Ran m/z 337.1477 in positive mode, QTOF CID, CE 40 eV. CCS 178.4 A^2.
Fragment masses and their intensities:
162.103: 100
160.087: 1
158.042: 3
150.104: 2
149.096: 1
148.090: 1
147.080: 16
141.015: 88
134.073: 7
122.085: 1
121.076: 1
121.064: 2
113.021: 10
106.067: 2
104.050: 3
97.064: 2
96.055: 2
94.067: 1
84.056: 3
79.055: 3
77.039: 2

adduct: [M+H]+
neutral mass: 336.1398
formula: C16H18F2N4O2
fragments: 141.015 C7H3F2O+; 113.021 C6H3F2+; 84.056 C3H6N3+
diagnostic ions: 77.039 = phenyl
smiles: c1(F)ccc(C(=O)NCC2CC(c3nnc(C)[nH]3)CC2O)cc1F
